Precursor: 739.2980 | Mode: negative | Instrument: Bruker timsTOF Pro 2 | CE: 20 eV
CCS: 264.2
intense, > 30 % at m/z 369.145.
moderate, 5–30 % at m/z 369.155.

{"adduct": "[2M-H]-", "neutral_mass": "370.1529", "formula": "C20H22N2O5", "fragments": "369.145 C20H21N2O5-"}
